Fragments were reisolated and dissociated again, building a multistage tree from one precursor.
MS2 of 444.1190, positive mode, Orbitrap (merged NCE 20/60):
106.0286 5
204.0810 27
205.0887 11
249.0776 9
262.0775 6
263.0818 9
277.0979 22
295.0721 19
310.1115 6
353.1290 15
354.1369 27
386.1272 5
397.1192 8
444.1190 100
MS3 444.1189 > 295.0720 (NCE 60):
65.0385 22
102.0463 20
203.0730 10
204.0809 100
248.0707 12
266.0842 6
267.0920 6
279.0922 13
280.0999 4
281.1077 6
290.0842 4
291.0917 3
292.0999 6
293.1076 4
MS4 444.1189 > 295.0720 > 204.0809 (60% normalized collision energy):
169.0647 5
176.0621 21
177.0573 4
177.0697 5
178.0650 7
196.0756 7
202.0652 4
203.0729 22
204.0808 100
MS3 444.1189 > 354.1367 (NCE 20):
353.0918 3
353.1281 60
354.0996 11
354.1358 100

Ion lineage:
C24H18N3O6+ -(C8H7NO2)-> C16H11N2O4+
C24H18N3O6+ -(CNO4)-> C23H18N2O2+
Determine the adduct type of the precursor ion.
[M+H]+
State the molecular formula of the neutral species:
C24H17N3O6
Compound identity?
QNZ46
Elucidated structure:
COc1ccc2nc(C=Cc3cccc([N+](=O)[O-])c3)n(-c3ccc(C(=O)O)cc3)c(=O)c2c1
